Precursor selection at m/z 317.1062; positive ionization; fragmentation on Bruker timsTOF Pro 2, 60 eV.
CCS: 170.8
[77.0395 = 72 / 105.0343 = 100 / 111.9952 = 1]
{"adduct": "[M+H]+", "neutral_mass": "316.0979", "candidate_formulas": "C17H17ClN2O2 (+3.4 ppm), C12H18Cl2N6 (+6.1 ppm), C13H21N2O3PS (-6.7 ppm), C12H15ClF2N6 (-8.1 ppm); 60 CHNOPSFCl formulas within 10 ppm", "formula": "C17H17ClN2O2", "precursor_ion": "C17H18ClN2O2+", "fragments": "105.0343 C7H5O+; 77.0395 C6H5+", "groups": "amide; benzene ring; pyridine; piperidine; aryl chloride", "smiles": "O=C(c1ccccc1)N1CCCC(Oc2ccc(Cl)cn2)C1"}
